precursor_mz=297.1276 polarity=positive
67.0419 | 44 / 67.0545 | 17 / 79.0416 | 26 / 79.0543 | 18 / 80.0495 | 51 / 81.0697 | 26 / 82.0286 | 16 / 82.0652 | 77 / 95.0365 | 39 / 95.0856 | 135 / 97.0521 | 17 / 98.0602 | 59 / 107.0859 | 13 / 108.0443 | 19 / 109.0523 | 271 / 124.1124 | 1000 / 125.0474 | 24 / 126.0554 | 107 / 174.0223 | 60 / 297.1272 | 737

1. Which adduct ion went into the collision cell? [M+H]+
2. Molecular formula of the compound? C14H20N2O3S
3. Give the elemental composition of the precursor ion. C14H21N2O3S+
4. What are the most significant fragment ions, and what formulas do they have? 174.0223 C6H8NO3S+; 124.1124 C8H14N+; 109.0523 C6H7NO+; 95.0856 C7H11+; 82.0652 C5H8N+
5. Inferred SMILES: COc1cncc(S(=O)(=O)N2CC3CCCCC3C2)c1
6. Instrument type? Bruker timsTOF Pro 2
7. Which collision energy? 20/40/60 eV combined
8. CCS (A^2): 171.6
